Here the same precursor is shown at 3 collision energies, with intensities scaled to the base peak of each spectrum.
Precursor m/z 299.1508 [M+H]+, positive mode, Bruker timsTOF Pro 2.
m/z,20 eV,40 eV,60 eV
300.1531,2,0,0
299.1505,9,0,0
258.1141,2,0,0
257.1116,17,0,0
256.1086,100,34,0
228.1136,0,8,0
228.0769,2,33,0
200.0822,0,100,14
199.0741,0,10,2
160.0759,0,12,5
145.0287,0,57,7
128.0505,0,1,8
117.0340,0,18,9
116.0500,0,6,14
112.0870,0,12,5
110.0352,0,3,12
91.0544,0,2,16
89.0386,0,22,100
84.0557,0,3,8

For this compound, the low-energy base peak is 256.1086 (C14H14N3O2+) and the high-energy base peak is 89.0386 (C7H5+).
- Give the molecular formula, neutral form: C16H18N4O2
- Structure, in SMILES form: CCn1nccc1NC(=O)C1CN(C)C(=O)c2ccccc21
